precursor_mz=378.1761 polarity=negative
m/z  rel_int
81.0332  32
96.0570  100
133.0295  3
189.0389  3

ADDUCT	[M+HCOO]-
NEUTRAL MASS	333.1776
CANDIDATE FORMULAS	C14H22F3N5O (+0.8 ppm), C16H26ClF2N3 (-1.3 ppm), C17H21F2N5 (+4.2 ppm), C11H23N7O5 (+5.5 ppm), C16H23N5O3 (-6.6 ppm); 24 CHNOPSFCl formulas within 10 ppm
FORMULA	C14H22F3N5O
SMILES	CCc1nncn1CCNC(=O)NC1CCCC(C(F)(F)F)C1
INSTRUMENT	Bruker timsTOF Pro 2
COLLISION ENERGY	60 eV
CCS	192.3
